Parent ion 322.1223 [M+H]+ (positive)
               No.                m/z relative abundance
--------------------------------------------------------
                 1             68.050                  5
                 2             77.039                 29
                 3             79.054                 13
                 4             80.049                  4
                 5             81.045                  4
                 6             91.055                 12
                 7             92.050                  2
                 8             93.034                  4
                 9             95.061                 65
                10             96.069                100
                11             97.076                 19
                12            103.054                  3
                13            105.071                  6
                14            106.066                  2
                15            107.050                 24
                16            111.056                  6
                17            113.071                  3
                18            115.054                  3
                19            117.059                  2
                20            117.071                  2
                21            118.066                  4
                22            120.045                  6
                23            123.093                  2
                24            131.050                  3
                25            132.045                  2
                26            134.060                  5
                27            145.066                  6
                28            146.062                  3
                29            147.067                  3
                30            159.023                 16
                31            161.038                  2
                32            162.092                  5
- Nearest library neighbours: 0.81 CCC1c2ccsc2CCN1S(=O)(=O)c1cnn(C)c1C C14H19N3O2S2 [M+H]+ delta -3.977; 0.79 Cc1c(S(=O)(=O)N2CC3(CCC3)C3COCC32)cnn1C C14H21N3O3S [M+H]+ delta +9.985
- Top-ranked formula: C15H19N3O3S
- Which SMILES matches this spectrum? Cc1c(S(=O)(=O)N2Cc3ccccc3OC(C)C2)cnn1C
- Instrument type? Bruker timsTOF Pro 2
- CE: 60 eV
- CCS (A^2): 165.8
